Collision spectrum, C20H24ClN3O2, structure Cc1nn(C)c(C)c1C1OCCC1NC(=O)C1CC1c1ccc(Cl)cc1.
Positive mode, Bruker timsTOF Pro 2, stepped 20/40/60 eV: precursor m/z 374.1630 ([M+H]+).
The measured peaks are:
HIGH, above 30% of base peak | 144.058; 179.027; 196.145; 264.080; 374.164
MID, 5-30% | 111.092; 115.055; 116.063
CCS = 198.2
